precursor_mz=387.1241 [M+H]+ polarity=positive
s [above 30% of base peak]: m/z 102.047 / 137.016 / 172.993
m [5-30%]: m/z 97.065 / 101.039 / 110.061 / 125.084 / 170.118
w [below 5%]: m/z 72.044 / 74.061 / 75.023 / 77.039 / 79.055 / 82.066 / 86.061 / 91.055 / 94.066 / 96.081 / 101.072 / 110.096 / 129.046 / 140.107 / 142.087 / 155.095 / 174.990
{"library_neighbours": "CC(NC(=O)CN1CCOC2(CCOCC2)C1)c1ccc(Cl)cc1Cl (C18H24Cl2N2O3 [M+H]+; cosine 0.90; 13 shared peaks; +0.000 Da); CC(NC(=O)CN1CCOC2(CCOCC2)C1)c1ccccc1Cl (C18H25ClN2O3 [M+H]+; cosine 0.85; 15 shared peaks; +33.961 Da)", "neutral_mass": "386.1164", "formula": "C18H24Cl2N2O3", "fragments": "172.993 C8H7Cl2+; 137.016 C8H6Cl+; 102.047 C8H6+", "smiles": "CC(NC(=O)CN1CCOC2(CCOCC2)C1)c1ccc(Cl)c(Cl)c1", "name": "N-[1-(3,4-dichlorophenyl)ethyl]-2-{1,9-dioxa-4-azaspiro[5.5]undecan-4-yl}acetamide", "instrument": "Bruker timsTOF Pro 2", "collision_energy": "60 eV", "ccs": "192.6"}
